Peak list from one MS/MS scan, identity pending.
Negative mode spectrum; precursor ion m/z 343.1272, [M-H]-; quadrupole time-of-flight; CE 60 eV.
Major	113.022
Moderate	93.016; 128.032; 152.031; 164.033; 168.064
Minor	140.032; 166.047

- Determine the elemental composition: C19H18F2N2O2
- Structure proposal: CC(NC(=O)C1CCN(c2ccc(F)c(F)c2)C1=O)c1ccccc1
